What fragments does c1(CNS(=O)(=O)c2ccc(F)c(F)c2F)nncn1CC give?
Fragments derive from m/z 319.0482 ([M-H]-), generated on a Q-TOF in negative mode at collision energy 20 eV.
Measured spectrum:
Product m/z | 319.0487 | 299.0421 | 271.0114 | 215.0722 | 209.9851 | 201.9776 | 187.0288 | 176.9826 | 138.0163 | 131.0117 | 113.0214
rel. int. | 92 | 17 | 5 | 2 | 3 | 6 | 3 | 100 | 11 | 4 | 10
annotation | C11H10F3N4O2S- | C11H9F2N4O2S- | C9H5F2N4O2S- | - | C6H3F3NO2S- | C7H2F2NO2S- | C5H7N4O2S- | C6H3F2O2S- | - | C6H2F3- | -
